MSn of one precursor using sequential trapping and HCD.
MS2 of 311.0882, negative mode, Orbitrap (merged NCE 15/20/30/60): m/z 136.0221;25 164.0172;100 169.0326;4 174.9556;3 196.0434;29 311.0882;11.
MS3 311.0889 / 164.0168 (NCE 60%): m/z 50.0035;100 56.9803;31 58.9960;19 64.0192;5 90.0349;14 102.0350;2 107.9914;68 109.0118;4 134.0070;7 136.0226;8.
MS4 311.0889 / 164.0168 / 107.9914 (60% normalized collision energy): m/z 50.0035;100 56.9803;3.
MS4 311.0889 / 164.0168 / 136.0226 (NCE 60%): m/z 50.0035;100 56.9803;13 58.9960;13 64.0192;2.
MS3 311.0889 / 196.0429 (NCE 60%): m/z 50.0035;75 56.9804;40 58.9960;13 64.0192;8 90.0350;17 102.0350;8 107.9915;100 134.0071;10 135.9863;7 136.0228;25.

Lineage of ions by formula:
C14H19N2O2S2-, minus C6H13NOS gives C8H6NOS-, minus C3H4O gives C5H2NS-
C14H19N2O2S2-, minus C6H13NOS gives C8H6NOS-, minus CO gives C7H6NS-
C14H19N2O2S2-, minus C5H9NS gives C9H10NO2S-
ADDUCT	[M-H]-
FORMULA	C14H20N2O2S2
SMILES	CCCCNC(=S)Nc1sc2c(c1C(=O)OC)CCC2
